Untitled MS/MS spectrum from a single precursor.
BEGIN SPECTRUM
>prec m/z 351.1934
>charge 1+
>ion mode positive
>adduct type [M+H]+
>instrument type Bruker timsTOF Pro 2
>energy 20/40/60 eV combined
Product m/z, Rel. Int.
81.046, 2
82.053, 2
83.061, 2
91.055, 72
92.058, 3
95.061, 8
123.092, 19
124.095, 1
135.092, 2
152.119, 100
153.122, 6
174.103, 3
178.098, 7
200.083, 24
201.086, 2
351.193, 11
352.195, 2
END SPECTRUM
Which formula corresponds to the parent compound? C19H22N6O. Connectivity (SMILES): O=C(Nc1ccn(Cc2ccccc2)n1)N1CCCC(c2ncc[nH]2)C1.
